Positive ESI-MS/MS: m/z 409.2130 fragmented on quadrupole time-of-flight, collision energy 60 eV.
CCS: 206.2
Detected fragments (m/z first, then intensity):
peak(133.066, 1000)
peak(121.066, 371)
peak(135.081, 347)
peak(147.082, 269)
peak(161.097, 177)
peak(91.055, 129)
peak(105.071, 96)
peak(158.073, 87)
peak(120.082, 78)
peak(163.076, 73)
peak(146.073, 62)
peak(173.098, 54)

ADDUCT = [M+H]+
NEUTRAL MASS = 408.2049
PRECURSOR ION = C24H29N2O4+
FRAGMENTS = 161.097 C11H13O+; 158.073 C11H10O+; 147.082 C10H11O+; 135.081 C9H11O+; 133.066 C9H9O+; 121.066 C8H9O+; 105.071 C8H9+; 91.055 C7H7+
FORMULA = C24H28N2O4
RDBE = 12
GROUPS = amide; lactam; methoxy; benzene ring
SMILES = COc1ccc(C2(C(=O)NC3CCN(c4ccc(C)cc4)C3=O)CCOCC2)cc1
